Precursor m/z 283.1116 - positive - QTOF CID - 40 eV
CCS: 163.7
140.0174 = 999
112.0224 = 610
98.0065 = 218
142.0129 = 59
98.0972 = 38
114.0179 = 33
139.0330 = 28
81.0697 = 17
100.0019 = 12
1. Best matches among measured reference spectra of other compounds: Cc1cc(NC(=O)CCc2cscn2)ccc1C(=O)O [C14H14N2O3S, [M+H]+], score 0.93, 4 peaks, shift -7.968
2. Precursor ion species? [M+H]+
3. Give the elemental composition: C13H18N2O3S
4. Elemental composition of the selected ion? C13H19N2O3S+
5. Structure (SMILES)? C(Cc1nccs1)C(=O)NC1(C(=O)O)CCCCC1
